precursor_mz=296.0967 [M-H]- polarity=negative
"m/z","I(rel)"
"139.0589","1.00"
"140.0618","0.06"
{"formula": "C14H19NO4S", "rdbe": "6", "groups": "carboxylic acid, amide, morpholine, thiophene", "smiles": "CCCc1cc(C(=O)N2CCOCC2C(=O)O)sc1C", "name": "4-(5-methyl-4-propylthiophene-2-carbonyl)morpholine-3-carboxylic acid", "instrument": "Bruker timsTOF Pro 2", "collision_energy": "40 eV", "ccs": "173.3"}
